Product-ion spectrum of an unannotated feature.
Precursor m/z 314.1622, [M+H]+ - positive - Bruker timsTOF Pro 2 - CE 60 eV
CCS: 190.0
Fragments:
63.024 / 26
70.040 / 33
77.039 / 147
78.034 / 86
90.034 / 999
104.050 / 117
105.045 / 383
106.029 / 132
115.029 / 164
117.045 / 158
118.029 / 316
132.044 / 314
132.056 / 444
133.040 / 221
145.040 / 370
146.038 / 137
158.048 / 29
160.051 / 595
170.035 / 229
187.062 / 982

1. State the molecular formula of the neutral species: C16H19N5O2
2. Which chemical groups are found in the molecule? amide, benzene ring
3. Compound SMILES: C=C(C)CN(CC)C(=O)C(=O)Nc1ccc(-n2cncn2)cc1
